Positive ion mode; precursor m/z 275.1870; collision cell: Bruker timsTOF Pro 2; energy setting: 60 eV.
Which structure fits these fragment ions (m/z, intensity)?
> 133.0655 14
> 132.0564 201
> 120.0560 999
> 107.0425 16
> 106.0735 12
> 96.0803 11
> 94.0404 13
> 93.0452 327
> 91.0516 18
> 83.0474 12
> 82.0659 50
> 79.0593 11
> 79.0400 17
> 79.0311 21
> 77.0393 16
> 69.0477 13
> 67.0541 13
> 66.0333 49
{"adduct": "[M+H]+", "formula": "C15H22N4O", "smiles": "CC(C)C1OCCC1CNCc1cnc2cnccn12"}
